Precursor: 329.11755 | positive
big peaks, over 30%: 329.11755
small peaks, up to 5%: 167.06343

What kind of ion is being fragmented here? [M+H]+. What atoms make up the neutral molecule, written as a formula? C15H16N6OS. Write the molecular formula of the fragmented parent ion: C15H17N6OS+. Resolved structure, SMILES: Cc1occc1-c1nnc2sc(-c3cc(CC(C)C)[nH]n3)nn12. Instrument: Orbitrap ID-X. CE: NCE 20%.
